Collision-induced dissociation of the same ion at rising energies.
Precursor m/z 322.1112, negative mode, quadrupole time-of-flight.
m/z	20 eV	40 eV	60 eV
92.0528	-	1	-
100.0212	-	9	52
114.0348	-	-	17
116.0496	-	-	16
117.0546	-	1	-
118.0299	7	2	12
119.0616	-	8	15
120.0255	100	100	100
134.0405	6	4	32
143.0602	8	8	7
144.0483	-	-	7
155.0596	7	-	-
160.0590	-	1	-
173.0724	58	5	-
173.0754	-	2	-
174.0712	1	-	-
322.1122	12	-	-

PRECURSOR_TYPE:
[M-H]-
For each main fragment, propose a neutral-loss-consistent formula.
134.0405 C8H5FN-, 120.0255 C7H3FN-, 116.0496 C8H6N-, 114.0348 C8H4N-
Which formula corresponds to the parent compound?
C17H14FN5O
Suggested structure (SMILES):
N#Cc1ccc(F)cc1CNc1ccc(-n2cc(CO)nn2)cc1
